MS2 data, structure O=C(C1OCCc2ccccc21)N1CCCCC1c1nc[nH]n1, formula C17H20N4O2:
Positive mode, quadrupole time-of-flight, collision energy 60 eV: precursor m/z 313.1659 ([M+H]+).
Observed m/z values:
77.039 [0.391] = C6H5+ / 79.054 [0.403] = C6H7+ / 91.054 [0.186] = C7H7+ / 103.054 [0.353] = C8H7+ / 105.070 [1.000] = C8H9+ / 115.055 [0.274] = C9H7+ / 133.065 [0.794] = C9H9O+
Collision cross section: 169.3
